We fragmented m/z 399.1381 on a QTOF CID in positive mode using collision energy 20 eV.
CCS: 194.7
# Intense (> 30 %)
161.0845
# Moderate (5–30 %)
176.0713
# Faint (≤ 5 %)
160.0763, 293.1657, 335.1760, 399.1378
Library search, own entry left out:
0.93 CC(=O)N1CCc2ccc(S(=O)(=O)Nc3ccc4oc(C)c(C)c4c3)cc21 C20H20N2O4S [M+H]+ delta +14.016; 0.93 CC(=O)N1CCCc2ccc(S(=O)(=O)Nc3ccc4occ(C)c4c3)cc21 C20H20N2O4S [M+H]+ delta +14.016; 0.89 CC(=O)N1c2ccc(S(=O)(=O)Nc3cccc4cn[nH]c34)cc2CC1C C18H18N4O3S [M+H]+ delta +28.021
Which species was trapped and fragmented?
[M+H]+
If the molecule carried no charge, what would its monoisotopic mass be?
398.1300
Possible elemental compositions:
C21H22N2O4S (+2.0 ppm), C18H21ClF2N4O2 (-3.2 ppm), C17H22N2O9 (-4.3 ppm); 163 CHNOPSFCl formulas within 10 ppm
Suggest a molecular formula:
C21H22N2O4S
Propose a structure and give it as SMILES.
CC(=O)N1CCCc2ccc(S(=O)(=O)Nc3ccc4oc(C)c(C)c4c3)cc21
Which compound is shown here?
1-acetyl-N-(2,3-dimethyl-1-benzofuran-5-yl)-1,2,3,4-tetrahydroquinoline-7-sulfonamide
